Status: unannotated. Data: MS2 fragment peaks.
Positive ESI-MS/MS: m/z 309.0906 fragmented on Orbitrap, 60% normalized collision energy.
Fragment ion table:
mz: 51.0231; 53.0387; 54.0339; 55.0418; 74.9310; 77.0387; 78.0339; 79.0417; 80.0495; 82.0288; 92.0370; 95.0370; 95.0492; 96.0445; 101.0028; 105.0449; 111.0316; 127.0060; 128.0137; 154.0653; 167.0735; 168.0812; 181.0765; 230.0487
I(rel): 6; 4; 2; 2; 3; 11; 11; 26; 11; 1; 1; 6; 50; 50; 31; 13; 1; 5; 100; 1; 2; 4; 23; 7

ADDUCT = [M+H]+
FORMULA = C17H13ClN4
GROUPS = aniline nitrogen, benzene ring, pyridine, aryl chloride
SMILES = c1(Cl)ccc(NN=C(c2ccccc2)c2ccccn2)nc1
